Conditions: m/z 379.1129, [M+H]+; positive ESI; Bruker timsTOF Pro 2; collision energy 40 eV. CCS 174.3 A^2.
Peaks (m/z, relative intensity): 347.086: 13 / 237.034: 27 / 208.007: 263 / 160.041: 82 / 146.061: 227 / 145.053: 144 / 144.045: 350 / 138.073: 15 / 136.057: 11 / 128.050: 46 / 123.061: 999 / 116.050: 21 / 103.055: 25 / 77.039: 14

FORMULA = C18H19FN2O4S
SMILES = COCc1cc(CNS(=O)(=O)c2ccc3c(c2)C(=O)NCC3)ccc1F
